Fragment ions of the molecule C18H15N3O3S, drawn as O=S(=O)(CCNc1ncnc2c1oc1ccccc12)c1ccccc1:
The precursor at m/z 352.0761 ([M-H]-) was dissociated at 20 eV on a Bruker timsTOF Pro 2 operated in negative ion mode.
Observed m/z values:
140.997=22
141.010=22
155.017=100
184.053=31
352.074=9
CCS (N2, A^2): 183.8
